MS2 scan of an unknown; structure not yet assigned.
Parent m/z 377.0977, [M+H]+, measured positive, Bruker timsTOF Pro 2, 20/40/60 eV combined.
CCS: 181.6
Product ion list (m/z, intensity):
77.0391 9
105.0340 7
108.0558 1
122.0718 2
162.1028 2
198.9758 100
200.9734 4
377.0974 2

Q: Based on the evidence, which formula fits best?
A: C17H21BrN4O
Q: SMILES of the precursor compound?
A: COc1ccc(CNC2CCN(c3ncccn3)CC2)cc1Br
